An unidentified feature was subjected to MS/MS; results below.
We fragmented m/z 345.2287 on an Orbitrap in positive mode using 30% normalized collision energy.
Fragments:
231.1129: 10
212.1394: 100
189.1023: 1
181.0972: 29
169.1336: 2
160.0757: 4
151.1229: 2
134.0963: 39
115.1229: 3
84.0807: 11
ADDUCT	[M+H]+
FORMULA	C19H28N4O2
GROUPS	amide; secondary amine; urea; benzene ring; piperidine
SMILES	C1CCN(C(=O)CCNC(=O)N2CCc3ccccc3C2)CC1NC
